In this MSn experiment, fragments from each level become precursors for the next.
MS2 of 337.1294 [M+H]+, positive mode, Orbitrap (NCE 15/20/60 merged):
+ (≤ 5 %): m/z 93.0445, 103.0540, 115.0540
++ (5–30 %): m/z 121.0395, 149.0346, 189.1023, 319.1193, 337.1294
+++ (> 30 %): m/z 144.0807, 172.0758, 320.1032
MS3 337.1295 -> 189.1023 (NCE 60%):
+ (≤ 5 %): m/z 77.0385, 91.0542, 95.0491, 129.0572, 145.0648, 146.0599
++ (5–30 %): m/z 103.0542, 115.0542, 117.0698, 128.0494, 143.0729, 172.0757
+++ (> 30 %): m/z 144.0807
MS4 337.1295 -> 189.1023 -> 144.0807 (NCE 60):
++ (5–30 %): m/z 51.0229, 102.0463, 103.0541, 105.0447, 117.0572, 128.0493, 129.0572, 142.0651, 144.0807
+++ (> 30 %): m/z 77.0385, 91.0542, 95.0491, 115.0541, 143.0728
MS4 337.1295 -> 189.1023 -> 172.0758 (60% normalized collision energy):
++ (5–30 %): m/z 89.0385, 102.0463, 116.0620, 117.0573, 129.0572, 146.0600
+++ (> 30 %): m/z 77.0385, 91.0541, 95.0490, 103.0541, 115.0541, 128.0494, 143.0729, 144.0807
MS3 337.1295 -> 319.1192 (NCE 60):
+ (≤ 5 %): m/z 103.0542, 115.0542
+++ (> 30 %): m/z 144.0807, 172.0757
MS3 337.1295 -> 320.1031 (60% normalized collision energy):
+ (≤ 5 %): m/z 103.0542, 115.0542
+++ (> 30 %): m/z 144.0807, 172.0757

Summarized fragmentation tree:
C18H17N4O3+ -(C7H4N2O2)-> C11H13N2O+ -(CH3NO)-> C10H10N+
C18H17N4O3+ -(C7H4N2O2)-> C11H13N2O+ -(H3N)-> C11H10NO+
C18H17N4O3+ -(H2O)-> C18H15N4O2+
C18H17N4O3+ -(H3N)-> C18H14N3O3+
FORMULA	C18H16N4O3
SMILES	Cn1c(=O)c(CNC(=O)c2cccnc2C(N)=O)cc2ccccc21
